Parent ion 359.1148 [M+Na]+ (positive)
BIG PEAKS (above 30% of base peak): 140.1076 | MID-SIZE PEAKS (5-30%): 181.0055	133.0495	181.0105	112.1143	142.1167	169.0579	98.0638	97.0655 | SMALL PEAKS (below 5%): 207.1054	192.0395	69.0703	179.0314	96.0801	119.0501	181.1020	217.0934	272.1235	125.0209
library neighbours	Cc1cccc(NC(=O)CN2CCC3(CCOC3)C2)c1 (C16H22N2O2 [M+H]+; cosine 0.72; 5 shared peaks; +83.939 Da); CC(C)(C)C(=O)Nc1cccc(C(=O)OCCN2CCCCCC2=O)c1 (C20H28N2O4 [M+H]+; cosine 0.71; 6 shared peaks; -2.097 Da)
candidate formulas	C15H20N4O3S (-0.1 ppm), C22H21ClO (-7.5 ppm), C9H20ClF3N6O2 (-9.7 ppm); 64 CHNOPSFCl formulas within 10 ppm
formula	C15H20N4O3S
precursor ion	C15H20N4NaO3S+
smiles	O=C(NCCN1CCCCCC1=O)c1cnc2n(c1=O)CCS2
name	5-oxo-N-[2-(2-oxoazepan-1-yl)ethyl]-2H,3H,5H-[1,3]thiazolo[3,2-a]pyrimidine-6-carboxamide
instrument	Bruker timsTOF Pro 2
collision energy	60 eV
ccs	185.7
